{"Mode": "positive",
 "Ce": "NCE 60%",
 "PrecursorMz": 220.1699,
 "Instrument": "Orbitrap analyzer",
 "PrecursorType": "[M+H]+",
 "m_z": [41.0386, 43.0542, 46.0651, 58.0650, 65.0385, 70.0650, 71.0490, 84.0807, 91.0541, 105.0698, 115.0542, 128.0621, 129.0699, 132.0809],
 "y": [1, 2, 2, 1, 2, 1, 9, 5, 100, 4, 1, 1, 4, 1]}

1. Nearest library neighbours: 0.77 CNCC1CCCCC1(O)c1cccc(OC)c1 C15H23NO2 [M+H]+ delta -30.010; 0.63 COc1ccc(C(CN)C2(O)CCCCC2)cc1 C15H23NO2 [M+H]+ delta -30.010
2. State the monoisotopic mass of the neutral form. 219.1623
3. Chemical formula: C14H21NO
4. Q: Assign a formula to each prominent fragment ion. 129.0699 C10H9+, 105.0698 C8H9+, 91.0541 C7H7+, 84.0807 C5H10N+, 71.0490 C4H7O+
5. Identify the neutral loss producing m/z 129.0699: C4H13NO
6. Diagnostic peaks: 91.0541 = benzyl/tropylium
7. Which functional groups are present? secondary amine; benzene ring
8. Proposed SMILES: CCNC(Cc1ccccc1)C1CCCO1
9. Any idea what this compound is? Zylofuramine
